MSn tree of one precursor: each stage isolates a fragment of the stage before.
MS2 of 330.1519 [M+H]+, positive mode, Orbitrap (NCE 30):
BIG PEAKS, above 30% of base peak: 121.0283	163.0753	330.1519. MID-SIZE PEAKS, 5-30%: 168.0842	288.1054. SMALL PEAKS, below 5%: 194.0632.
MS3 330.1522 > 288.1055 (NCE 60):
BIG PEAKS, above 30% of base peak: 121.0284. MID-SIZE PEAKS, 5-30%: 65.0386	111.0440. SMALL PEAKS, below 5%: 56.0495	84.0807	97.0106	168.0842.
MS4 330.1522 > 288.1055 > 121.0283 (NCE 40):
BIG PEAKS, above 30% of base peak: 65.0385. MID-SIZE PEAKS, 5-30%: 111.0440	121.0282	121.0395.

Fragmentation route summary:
C19H24NO2S+ -(C3H6)-> C16H18NO2S+ -(C9H13NS)-> C7H5O2+
State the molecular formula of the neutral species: C19H23NO2S. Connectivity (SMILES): CC(C)Oc1ccc(C(=O)N2CCC(c3ccsc3)CC2)cc1.
